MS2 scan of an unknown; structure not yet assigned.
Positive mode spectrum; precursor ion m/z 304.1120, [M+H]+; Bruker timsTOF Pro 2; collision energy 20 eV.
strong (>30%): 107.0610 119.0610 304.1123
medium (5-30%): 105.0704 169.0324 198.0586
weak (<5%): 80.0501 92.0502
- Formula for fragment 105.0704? C8H9+
- Best-fit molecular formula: C15H17N3O2S
- Propose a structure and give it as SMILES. C#CCn1cc(CNS(=O)(=O)c2ccccc2CC)cn1
